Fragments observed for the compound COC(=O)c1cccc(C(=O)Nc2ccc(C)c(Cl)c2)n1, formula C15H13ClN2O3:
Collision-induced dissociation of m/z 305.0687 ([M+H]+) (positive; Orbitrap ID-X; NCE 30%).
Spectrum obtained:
122.0235:4[C6H4NO2+] 140.0337:80 182.0445:20 219.0319:14 245.0476:14[C13H10ClN2O+] 273.0428:5[C14H10ClN2O2+] 287.0584:100[C15H12ClN2O2+] 305.0688:5[C15H14ClN2O3+]
